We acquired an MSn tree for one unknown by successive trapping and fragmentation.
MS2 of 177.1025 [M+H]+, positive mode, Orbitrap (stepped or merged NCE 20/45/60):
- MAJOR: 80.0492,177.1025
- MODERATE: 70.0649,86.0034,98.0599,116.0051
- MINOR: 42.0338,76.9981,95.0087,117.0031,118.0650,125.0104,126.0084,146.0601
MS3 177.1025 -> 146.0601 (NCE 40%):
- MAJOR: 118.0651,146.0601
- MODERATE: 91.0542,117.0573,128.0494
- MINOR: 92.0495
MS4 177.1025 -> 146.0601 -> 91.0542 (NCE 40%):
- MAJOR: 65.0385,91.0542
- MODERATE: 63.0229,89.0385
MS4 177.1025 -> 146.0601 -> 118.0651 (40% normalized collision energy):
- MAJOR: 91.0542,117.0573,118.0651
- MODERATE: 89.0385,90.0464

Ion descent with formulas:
C10H13N2O+ -(CH5N)-> C9H8NO+ -(C2HNO)-> C7H7+
C10H13N2O+ -(CH5N)-> C9H8NO+ -(CO)-> C8H8N+
FORMULA: C10H12N2O
SMILES: CN1C(=O)CCC1c1cccnc1
NAME: cotinine
